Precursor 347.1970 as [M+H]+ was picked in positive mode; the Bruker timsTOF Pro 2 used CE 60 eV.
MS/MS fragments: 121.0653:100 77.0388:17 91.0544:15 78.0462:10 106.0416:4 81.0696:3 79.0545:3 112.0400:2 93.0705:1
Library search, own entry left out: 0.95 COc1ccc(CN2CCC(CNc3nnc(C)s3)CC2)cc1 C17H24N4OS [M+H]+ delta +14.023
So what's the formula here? C19H26N2O4
What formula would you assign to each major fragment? 121.0653 C8H9O+; 91.0544 C7H7+; 77.0388 C6H5+
Can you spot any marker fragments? 121.0653 = methoxybenzyl; 91.0544 = benzyl/tropylium; 77.0388 = phenyl
Annotated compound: 1-[(4-methoxyphenyl)methyl]-5-oxo-N-[2-(oxolan-2-yl)ethyl]pyrrolidine-3-carboxamide
Structure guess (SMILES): COc1ccc(CN2CC(C(=O)NCCC3CCCO3)CC2=O)cc1
